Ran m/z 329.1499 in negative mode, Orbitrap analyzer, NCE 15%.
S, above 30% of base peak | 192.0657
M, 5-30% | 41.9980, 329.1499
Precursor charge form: [M-H]-. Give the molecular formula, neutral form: C18H22N2O4. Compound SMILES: CCOc1ccc(NC(=O)NCC2(O)CCCc3occc32)cc1.
